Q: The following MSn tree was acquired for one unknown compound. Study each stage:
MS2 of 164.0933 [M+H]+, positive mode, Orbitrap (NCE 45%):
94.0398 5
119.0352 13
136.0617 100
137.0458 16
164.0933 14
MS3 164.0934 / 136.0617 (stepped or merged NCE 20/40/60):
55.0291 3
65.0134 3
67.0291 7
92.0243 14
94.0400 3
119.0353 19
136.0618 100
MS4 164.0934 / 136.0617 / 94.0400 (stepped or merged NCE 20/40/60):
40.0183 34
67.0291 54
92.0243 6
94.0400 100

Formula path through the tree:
C7H10N5+, minus C2H4 gives C5H6N5+, minus CH2N2 gives C4H4N3+
Formula: C7H9N5
Smiles: CCn1cnc2c(N)ncnc21
Name: 9-Ethyladenine
